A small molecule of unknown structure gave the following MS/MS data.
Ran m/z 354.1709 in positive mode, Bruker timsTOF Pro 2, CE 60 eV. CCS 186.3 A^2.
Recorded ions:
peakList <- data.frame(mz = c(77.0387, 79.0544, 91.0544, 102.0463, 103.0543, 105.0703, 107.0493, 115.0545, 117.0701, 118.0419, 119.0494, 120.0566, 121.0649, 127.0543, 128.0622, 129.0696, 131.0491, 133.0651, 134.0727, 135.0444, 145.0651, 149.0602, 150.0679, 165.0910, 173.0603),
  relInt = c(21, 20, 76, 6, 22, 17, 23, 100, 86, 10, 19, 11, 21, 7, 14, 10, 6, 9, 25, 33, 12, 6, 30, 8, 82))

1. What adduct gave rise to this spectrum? [M+H]+
2. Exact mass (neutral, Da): 353.1627
3. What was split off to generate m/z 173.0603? C10H15NO2
4. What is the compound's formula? C21H23NO4
5. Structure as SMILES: COc1ccc(CCNC(=O)c2oc3ccc(C)cc3c2C)cc1OC
